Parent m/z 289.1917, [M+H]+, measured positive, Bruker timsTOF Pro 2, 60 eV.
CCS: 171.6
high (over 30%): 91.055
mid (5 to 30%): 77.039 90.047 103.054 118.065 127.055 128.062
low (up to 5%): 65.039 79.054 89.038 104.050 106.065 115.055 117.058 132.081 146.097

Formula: C17H24N2O2
Smiles: CC(C)C1(O)CN(C(C(=O)NC2CC2)c2ccccc2)C1
Name: N-cyclopropyl-2-[3-hydroxy-3-(propan-2-yl)azetidin-1-yl]-2-phenylacetamide
